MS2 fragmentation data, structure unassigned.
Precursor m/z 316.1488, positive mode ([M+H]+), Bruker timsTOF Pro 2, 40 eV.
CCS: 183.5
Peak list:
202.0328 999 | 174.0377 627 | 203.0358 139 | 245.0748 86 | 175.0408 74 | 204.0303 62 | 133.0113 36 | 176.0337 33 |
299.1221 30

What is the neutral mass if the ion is [M+H]+? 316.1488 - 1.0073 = 315.1415 Da.
Mass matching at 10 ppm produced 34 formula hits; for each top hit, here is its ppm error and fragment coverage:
C11H20F3N3O4 +3.0 ppm, 85%
C17H21N3OS +3.1 ppm, 85%
C9H25N5O3S2 +5.2 ppm, 83%
C14H19F2N3O3 +6.6 ppm, 85%
C10H18FN9S +8.0 ppm, 85%
Fragment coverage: C17H21N3OS equals C11H20F3N3O4. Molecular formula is C17H21N3OS (+3.1 ppm, RDBE 9).
Major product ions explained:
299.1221 C17H19N2OS+, loss of ammonia (H3N)
245.0748 C13H13N2OS+, loss of C4H9N
202.0328 C11H8NOS+, loss of C6H14N2
174.0377 C10H8NS+, loss of C7H14N2O
Each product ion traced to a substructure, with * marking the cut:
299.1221 *CCN(CC(*)(C)C)C(=O)c1ccc(-c2csc(C)n2)cc1
202.0328 *C(=O)c1ccc(-c2csc(C)n2)cc1
174.0377 *c1ccc(-c2csc(C)n2)cc1
Identified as C(=O)(c1ccc(-c2csc(C)n2)cc1)N1CCNC(C)(C)C1 (molecular formula C17H21N3OS).
